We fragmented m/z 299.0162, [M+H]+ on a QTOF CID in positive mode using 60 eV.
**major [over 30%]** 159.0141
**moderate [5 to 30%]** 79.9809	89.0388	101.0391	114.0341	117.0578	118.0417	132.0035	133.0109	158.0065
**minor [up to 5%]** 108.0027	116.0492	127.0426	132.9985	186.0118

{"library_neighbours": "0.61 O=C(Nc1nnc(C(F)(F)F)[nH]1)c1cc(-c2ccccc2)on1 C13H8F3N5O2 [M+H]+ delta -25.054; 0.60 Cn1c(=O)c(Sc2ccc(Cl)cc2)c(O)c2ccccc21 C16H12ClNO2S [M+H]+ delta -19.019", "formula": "C11H10N2O4S2", "fragments": "158.0065 C9H4NS+; 79.9809 H2NO2S+", "smiles": "c1(-c2ccc(S(N)(=O)=O)cc2)csc(C(=O)OC)n1"}
